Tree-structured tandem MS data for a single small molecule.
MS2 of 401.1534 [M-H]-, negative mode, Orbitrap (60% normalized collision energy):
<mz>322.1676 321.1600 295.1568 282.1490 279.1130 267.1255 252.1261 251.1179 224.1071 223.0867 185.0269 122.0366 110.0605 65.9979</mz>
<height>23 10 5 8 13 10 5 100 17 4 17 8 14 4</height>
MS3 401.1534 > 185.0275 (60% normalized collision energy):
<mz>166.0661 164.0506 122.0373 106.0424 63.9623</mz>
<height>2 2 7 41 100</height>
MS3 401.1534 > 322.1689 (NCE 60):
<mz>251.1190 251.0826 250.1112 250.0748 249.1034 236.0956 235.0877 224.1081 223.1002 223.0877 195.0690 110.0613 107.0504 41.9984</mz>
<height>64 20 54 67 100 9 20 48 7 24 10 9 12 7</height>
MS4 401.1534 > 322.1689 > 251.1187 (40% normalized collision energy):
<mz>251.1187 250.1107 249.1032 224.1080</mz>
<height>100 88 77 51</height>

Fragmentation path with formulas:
C21H25N2O4S- -(C13H16N2O)-> C8H9O3S-
{"formula": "C21H26N2O4S", "smiles": "N1(C(=O)C(C)C)CCCc2cc(NS(=O)(=O)c3ccc(OC)c(C)c3)ccc21"}
